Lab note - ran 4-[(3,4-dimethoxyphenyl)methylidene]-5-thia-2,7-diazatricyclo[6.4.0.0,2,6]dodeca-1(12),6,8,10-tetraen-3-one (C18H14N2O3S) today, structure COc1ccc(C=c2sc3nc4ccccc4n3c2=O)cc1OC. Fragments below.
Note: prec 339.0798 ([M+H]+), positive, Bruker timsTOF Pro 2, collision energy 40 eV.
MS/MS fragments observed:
intense [> 30 %]: [150.0253,295.0542]
moderate [5–30 %]: [147.0446,175.0397,189.0546,190.0624,266.0526,267.0601,311.0855,323.0505,339.0803]
